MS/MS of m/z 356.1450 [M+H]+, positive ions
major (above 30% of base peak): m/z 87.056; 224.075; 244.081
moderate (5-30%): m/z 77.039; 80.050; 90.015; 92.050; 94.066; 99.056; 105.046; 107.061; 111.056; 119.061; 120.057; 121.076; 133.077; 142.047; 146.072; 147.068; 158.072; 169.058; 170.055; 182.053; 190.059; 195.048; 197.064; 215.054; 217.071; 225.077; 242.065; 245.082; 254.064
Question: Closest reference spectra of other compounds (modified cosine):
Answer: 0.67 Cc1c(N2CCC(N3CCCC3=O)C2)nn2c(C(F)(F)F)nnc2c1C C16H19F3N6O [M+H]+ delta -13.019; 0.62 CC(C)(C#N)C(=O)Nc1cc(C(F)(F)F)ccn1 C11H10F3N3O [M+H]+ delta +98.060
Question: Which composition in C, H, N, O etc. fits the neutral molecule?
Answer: C14H16F3N7O
Question: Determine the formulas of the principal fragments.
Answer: 244.081 C9H9F3N5+, 111.056 C5H7N2O+, 87.056 C3H7N2O+
Question: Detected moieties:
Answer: urea, trifluoromethyl
Question: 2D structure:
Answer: Cc1c(N2CC(N3CCNC3=O)C2)nn2c(C(F)(F)F)nnc2c1C
Question: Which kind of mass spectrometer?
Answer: Bruker timsTOF Pro 2
Question: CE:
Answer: 60 eV
Question: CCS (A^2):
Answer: 175.2
